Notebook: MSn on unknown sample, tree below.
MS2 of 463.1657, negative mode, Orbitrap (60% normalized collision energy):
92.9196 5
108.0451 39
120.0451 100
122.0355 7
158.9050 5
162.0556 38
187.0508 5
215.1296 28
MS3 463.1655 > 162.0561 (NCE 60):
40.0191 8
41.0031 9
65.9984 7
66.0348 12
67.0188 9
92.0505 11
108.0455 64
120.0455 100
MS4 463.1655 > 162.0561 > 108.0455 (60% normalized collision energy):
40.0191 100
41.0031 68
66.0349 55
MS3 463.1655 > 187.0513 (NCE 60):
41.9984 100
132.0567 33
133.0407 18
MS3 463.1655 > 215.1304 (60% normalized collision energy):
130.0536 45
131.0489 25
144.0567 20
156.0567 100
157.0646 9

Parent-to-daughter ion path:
C24H24ClN6O2- -(C15H16ClN5)-> C9H8NO2- -(C3H2O)-> C6H6NO-
{"adduct": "[M-H]-", "formula": "C24H25ClN6O2", "class": "Diazinanes / Piperazines", "smiles": "c1nc(Nc2ccc(N3CCN(C)CC3)cc2)nc(Oc2cccc(NC(=O)C=C)c2)c1Cl"}
